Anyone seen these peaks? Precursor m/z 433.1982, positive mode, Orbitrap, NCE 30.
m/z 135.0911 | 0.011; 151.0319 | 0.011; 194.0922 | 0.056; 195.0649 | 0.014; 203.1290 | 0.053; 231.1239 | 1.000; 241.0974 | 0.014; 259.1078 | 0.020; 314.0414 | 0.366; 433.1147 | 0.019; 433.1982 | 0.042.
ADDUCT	[M+H]+
CANDIDATE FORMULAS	C23H24N6O3 (-0.2 ppm), C16H30F2N2O9 (-2.3 ppm), C12H27ClF2N10O3 (-3.5 ppm), C12H26F2N8O7 (+3.9 ppm); 83 CHNOPSFCl formulas within 5 ppm
FORMULA	C23H24N6O3
PRECURSOR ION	C23H25N6O3+
FRAGMENTS	231.1239 C12H15N4O+; 203.1290 C11H15N4+
GROUPS	amide; methoxy; benzene ring; pyrrolidine
SMILES	n1c(-c2ccccc2OC)ccc(=O)n1C1CN(C(=O)c2ccc(N3CCCC3)nn2)C1
